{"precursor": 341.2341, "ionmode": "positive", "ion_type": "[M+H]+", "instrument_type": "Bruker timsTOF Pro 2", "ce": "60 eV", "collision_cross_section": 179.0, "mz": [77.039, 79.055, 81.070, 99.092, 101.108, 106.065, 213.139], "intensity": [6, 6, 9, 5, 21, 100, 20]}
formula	C20H28N4O
fragments	213.139 C14H17N2+; 106.065 C7H8N+; 101.108 C5H13N2+
groups	amide, tertiary amine, aniline nitrogen, nitrile, benzene ring, piperazine
smiles	CN1CCN(C(=O)Cc2ccc(NC3CCCC(C#N)C3)cc2)CC1
